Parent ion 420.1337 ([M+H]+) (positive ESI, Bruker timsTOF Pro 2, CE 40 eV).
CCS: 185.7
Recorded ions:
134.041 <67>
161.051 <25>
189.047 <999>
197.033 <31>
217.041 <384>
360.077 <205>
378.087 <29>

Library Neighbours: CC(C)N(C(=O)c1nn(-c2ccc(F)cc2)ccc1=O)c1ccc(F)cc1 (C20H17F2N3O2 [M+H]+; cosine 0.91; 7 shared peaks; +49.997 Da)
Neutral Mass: 419.1257
Candidate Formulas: C17H29Cl2F2NO2S (0.0 ppm), C21H17F4N3O2 (+1.8 ppm), C13H24F6NO5P (-7.6 ppm), C9H23ClF4N7O3P (+9.4 ppm); 187 CHNOPSFCl formulas within 10 ppm
Formula: C21H17F4N3O2
Fragments: 360.077 C18H10F4N3O+; 217.041 C11H6FN2O2+
Smiles: c1(C(F)(F)F)ccc(N(C(=O)c2nn(-c3ccc(F)cc3)ccc2=O)C(C)C)cc1
